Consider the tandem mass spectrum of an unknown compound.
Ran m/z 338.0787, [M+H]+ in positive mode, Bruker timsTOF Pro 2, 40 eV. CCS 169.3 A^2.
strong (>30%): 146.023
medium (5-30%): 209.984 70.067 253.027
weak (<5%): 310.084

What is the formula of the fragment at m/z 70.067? C4H8N+
Lost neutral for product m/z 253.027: C4H7NO
Give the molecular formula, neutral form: C12H14F3N3O3S
Proposed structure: CCC1C(=O)NCCN1S(=O)(=O)c1ccc(C(F)(F)F)nc1
